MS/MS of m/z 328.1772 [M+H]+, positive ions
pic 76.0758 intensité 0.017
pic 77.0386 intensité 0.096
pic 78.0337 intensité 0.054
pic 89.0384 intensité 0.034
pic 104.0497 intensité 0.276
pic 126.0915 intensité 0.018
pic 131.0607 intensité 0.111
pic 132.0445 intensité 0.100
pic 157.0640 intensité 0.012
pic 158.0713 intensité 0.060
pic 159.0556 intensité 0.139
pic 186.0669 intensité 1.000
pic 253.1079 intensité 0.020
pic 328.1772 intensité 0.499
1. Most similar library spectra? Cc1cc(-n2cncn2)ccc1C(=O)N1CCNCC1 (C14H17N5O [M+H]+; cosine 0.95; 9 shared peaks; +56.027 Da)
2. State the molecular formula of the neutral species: C17H21N5O2
3. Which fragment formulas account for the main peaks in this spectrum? 186.0669 C10H8N3O+; 158.0713 C9H8N3+; 132.0445 C8H6NO+; 104.0497 C7H6N+; 77.0386 C6H5+
4. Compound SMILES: Cc1cc(C(=O)N2CC3OCCN(C)C3C2)ccc1-n1cncn1
5. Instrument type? Bruker timsTOF Pro 2
6. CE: stepped 20/40/60 eV
7. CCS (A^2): 189.6
